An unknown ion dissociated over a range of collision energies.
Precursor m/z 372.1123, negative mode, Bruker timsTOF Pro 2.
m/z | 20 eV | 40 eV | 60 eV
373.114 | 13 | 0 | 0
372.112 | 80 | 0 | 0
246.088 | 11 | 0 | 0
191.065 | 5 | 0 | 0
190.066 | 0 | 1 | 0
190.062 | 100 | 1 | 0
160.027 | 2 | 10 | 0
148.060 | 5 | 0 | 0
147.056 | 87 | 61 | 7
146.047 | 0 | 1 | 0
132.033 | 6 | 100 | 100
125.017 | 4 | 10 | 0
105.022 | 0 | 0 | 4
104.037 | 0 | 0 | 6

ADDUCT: [M-H]-
FRAGMENTS: 246.088 C12H12N3O3-; 190.062 C9H8N3O2-; 147.056 C8H7N2O-
FORMULA: C19H20ClN3O3
SMILES: COc1cccc2c(C(=O)NC(C)(CO)Cc3ccc(Cl)cc3)cnn12
